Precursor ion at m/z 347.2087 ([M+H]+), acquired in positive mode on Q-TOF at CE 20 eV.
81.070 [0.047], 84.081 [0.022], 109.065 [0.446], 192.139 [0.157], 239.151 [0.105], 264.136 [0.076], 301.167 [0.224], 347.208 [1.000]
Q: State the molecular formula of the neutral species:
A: C18H26N4O3
Q: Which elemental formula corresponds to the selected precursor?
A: C18H27N4O3+
Q: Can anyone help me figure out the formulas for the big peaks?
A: 301.167 C16H21N4O2+; 192.139 C12H18NO+; 109.065 C7H9O+
Q: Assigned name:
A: ethyl 2-[1-(cyclohex-1-ene-1-carbonyl)piperidin-4-yl]-3-imino-2,3-dihydro-1H-pyrazole-4-carboxylate
Q: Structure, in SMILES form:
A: CCOC(=O)c1c[nH]n(C2CCN(C(=O)C3=CCCCC3)CC2)c1=N
